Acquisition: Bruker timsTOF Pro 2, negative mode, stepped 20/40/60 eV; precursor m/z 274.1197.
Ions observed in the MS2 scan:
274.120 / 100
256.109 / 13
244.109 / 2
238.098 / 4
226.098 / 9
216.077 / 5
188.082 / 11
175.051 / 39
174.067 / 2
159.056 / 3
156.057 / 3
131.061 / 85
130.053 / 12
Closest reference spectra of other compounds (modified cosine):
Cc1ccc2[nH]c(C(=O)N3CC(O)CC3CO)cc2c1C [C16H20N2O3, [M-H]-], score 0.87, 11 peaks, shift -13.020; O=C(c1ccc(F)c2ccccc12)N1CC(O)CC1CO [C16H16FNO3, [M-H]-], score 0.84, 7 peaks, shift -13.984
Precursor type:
[M-H]-
Assigned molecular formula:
C14H17N3O3
Proposed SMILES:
Cc1cc(C(=O)N2CC(O)CC2CO)c2n[nH]cc2c1
Assigned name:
(3R,5S)-5-(hydroxymethyl)-1-(5-methyl-2H-indazole-7-carbonyl)pyrrolidin-3-ol
